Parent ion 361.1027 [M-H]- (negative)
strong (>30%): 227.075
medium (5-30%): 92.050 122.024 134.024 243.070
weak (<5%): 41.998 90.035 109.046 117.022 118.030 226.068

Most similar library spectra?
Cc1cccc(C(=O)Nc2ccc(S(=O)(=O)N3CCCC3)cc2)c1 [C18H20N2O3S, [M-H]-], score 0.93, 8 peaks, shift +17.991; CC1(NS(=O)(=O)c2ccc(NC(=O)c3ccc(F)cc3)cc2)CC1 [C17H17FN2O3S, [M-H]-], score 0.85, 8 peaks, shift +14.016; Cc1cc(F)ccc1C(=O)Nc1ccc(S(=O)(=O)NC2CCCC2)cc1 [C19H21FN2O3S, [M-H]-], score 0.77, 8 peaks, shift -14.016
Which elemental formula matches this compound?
C18H19FN2O3S
Class-specific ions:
41.998 = cyanate
Annotation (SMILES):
Cc1cc(C(=O)Nc2ccc(S(=O)(=O)N3CCCC3)cc2)ccc1F
Name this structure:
4-fluoro-3-methyl-N-[4-(pyrrolidine-1-sulfonyl)phenyl]benzamide
MS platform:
Orbitrap ID-X
Energy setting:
NCE 60%
